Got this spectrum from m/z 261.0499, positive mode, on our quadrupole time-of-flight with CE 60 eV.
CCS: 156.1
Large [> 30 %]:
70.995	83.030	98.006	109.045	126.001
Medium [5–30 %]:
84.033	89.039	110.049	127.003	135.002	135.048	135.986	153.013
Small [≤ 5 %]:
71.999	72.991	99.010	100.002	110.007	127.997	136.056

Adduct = [M+H]+
Formula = C13H9FN2OS
Groups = benzene ring; thiophene; pyrimidine; aryl fluoride
Smiles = Cc1ccc(F)cc1Oc1ncnc2ccsc12
Name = 4-(5-fluoro-2-methylphenoxy)thieno[3,2-d]pyrimidine
